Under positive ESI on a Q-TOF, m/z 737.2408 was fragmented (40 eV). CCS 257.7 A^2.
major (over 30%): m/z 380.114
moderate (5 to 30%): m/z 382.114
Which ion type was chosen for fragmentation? [2M+Na]+. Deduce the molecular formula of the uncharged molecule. C16H23NO6S. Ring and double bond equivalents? 6.
